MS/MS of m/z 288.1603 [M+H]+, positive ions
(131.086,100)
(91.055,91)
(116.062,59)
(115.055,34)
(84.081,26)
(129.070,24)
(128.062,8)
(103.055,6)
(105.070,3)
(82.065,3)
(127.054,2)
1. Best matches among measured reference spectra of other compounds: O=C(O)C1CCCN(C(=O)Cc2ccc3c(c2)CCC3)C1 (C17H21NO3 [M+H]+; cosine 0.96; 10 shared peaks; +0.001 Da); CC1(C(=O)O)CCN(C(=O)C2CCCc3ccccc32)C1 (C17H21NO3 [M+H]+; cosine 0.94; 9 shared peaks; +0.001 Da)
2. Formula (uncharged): C17H21NO3
3. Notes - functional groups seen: carboxylic acid, amide, benzene ring, pyrrolidine
4. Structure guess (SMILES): CC1(C(=O)O)CCN(C(=O)Cc2ccc3c(c2)CCC3)C1
5. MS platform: Bruker timsTOF Pro 2
6. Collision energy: 60 eV
7. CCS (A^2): 171.6
